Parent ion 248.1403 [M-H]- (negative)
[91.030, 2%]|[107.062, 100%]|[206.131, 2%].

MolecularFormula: C13H19N3O2. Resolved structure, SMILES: CC(=O)NC(C(=O)Nc1cccc(C)n1)C(C)C. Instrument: Bruker timsTOF Pro 2. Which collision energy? 40 eV. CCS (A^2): 163.2.
